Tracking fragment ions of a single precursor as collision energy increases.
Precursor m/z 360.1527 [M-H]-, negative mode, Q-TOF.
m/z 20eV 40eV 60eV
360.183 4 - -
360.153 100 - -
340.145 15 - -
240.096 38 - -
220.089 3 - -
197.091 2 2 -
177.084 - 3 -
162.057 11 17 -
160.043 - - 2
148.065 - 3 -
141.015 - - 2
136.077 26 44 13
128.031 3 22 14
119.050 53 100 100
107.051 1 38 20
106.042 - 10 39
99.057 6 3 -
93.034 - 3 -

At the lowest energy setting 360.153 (C19H20F2N3O2-) is the base peak; at the highest, 119.050 (C8H7O-) is.
Formula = C19H21F2N3O2
Smiles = O=C(NCCc1cccc(O)c1)NC1CCN(c2c(F)cccc2F)C1
